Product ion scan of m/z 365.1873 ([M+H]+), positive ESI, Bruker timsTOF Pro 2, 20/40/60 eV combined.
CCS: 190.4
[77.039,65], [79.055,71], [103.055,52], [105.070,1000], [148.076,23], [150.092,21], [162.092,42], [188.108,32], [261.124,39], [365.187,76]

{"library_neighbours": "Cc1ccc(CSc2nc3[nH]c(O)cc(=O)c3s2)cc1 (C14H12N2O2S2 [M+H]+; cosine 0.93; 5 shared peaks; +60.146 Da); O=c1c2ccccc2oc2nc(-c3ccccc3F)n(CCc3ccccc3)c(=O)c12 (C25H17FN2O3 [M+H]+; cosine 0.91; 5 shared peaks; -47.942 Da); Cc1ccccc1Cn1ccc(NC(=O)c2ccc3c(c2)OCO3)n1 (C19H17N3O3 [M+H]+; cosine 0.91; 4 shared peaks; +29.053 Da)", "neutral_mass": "364.1787", "formula": "C22H24N2O3", "fragments": "162.092 C10H12NO+, 105.070 C8H9+, 103.055 C8H7+, 79.055 C6H7+, 77.039 C6H5+", "diagnostic_ions": "77.039 = phenyl", "smiles": "C(=O)(C1CCC(=O)N1Cc1ccc(C)cc1)N1CCc2cc(O)ccc2C1"}
